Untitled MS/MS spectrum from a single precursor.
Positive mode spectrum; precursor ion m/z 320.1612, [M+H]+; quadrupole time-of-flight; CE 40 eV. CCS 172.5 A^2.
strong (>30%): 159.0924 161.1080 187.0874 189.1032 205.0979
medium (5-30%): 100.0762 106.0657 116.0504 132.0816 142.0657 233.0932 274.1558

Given [M+H]+, one obtains M = 320.1612 - 1.0073 = 319.1539 Da.
31 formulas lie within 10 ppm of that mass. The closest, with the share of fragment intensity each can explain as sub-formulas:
C16H21N3O4 +2.2 ppm, 100%
C14H18FN7O -5.5 ppm, 97%
C9H18FN9O3 +7.1 ppm, 98%
On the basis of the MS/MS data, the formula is C16H21N3O4 (+2.2 ppm; 8 rings and double bonds).
Taking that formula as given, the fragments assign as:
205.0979 C11H13N2O2+, loss of C5H9NO2
189.1032 C11H13N2O+, loss of C5H9NO3
187.0874 C11H11N2O+, loss of C5H11NO3
161.1080 C10H13N2+, loss of C6H9NO4
159.0924 C10H11N2+, loss of C6H11NO4
Here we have 6-[3-(morpholine-4-carbonyl)piperidin-1-yl]pyridine-2-carboxylic acid, C16H21N3O4, whose SMILES is O=C(C1CCCN(c2cccc(C(=O)O)n2)C1)N1CCOCC1.
